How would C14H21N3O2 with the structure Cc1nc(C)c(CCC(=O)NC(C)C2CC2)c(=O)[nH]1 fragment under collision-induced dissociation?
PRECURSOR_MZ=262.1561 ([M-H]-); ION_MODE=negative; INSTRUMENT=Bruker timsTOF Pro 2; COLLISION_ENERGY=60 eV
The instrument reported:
high (over 30%): m/z 136.064 135.056
mid (5 to 30%): m/z 162.043 149.072
